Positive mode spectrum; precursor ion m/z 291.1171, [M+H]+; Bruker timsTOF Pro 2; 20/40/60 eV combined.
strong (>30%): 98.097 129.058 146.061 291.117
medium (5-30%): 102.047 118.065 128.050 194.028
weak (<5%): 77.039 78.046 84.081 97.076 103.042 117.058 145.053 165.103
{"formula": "C15H18N2O2S", "smiles": "CC1CCCN(S(=O)(=O)c2ccc3ncccc3c2)C1", "name": "6-[(3-methylpiperidin-1-yl)sulfonyl]quinoline"}
